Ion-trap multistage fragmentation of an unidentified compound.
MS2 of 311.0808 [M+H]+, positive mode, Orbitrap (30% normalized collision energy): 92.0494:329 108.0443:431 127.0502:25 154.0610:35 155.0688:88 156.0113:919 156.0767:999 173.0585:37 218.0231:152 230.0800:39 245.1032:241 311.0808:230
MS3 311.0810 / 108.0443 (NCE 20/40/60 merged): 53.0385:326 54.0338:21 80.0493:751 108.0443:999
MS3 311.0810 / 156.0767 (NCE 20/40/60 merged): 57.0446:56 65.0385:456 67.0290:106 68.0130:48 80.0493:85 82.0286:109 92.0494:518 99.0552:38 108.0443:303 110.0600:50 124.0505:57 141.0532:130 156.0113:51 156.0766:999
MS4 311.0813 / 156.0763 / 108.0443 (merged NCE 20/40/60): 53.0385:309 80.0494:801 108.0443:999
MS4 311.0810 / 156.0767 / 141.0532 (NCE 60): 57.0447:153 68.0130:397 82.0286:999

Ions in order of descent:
C12H15N4O4S+, minus C6H5NO2S gives C6H10N3O2+, minus H4N2O gives C6H6NO+
C12H15N4O4S+, minus C6H5NO2S gives C6H10N3O2+, minus CH3 gives C5H7N3O2+
1. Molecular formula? C12H14N4O4S
2. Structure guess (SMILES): COc1cc(NS(=O)(=O)c2ccc(N)cc2)nc(OC)n1
3. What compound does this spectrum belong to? sulfadimethoxine
